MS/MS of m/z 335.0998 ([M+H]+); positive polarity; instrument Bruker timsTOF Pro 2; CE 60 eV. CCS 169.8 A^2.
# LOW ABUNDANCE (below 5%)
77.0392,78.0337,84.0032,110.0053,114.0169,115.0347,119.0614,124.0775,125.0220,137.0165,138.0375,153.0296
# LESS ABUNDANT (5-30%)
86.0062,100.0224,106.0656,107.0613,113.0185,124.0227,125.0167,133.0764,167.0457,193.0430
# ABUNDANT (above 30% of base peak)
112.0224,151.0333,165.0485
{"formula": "C15H18N4OS2", "groups": "amide; imidazole; thiazole", "smiles": "Cc1cn2c(CCC(=O)N(C)CCc3nccs3)csc2n1"}
